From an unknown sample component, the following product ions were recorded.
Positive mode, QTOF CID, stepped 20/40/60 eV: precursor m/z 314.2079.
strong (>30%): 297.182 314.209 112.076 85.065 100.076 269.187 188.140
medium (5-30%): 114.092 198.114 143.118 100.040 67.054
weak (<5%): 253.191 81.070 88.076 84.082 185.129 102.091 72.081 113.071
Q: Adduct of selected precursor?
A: [M+H]+
Q: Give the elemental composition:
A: C15H27N3O4
Q: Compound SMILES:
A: C(N)(=O)CN(CC1CN(C)CCO1)C(=O)CC1CCCCO1
